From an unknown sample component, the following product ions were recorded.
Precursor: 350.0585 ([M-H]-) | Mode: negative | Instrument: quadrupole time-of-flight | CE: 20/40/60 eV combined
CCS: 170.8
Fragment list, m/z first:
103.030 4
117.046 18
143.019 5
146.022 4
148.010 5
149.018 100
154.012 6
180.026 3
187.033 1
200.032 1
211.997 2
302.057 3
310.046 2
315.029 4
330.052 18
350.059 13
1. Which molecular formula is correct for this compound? C16H12F3N3OS
2. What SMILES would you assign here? c1cc(NC(=O)C(C)Sc2ncc3ccccn23)c(F)c(F)c1F
